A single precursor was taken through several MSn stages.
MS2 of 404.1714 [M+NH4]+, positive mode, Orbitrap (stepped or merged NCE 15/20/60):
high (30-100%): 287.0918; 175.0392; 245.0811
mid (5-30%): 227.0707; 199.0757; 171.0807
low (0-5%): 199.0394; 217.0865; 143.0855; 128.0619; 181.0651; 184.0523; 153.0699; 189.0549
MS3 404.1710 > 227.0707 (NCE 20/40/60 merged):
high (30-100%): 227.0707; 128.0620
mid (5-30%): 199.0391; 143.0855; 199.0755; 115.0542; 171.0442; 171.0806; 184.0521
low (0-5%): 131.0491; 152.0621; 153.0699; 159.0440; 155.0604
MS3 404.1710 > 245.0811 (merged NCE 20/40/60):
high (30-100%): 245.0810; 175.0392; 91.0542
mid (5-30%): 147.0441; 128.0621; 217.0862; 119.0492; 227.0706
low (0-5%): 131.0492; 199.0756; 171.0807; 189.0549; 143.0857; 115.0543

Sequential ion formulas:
C21H26NO7+ -(C7H15NO4)-> C14H11O3+
C21H26NO7+ -(C7H13NO3)-> C14H13O4+
Q: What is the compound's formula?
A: C21H22O7
Q: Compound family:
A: Coumarins and derivatives / Pyranocoumarins
Q: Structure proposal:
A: CC=C(C)C(=O)OC1c2c(ccc3ccc(=O)oc23)OC(C)(C)C1OC(C)=O
Q: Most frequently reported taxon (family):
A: Apiaceae
